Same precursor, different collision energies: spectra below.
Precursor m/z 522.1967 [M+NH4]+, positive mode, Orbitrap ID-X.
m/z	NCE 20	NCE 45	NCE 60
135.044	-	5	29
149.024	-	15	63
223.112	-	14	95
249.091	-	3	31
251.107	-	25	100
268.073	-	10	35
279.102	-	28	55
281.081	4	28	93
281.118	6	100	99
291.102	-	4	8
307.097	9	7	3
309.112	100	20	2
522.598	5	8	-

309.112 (C19H17O4+) dominates at low energy and 251.107 (C17H15O2+) at high energy.
Question: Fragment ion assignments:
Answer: 309.112 C19H17O4+; 281.118 C18H17O3+; 281.081 C17H13O4+; 279.102 C18H15O3+; 268.073 C16H12O4+; 251.107 C17H15O2+; 249.091 C17H13O2+; 223.112 C16H15O+
Question: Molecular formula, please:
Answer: C25H28O11
Question: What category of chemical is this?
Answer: Phenylpropanoids and polyketides > 2-arylbenzofuran flavonoids
Question: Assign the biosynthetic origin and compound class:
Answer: Shikimates and Phenylpropanoids; Lignans
Question: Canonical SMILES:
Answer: COc1cc(C(O)CCOC2OC(CO)C(O)C(O)C2O)cc2cc(-c3ccc4c(c3)OCO4)oc12
